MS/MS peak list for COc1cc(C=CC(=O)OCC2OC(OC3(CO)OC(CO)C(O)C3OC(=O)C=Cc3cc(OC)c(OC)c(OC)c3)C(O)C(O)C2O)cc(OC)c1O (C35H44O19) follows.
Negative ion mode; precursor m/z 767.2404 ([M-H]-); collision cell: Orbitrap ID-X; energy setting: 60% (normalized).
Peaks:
Intense	149.0240 [C8H5O3-]	164.0475 [C9H8O3-]	190.0266 [C10H6O4-]	205.0500 [C11H9O4-]
Moderate	175.0035
